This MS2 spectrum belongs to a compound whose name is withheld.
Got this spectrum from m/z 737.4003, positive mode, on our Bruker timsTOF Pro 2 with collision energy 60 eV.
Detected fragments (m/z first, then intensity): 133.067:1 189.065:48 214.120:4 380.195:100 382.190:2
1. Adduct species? [2M+Na]+
2. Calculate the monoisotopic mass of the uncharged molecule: 357.2052
3. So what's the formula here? C20H27N3O3
4. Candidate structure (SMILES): COc1ccc(CC2CCCN2C(=O)NC2CCN(C3CC3)C2=O)cc1
5. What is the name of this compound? N-(1-cyclopropyl-2-oxopyrrolidin-3-yl)-2-[(4-methoxyphenyl)methyl]pyrrolidine-1-carboxamide
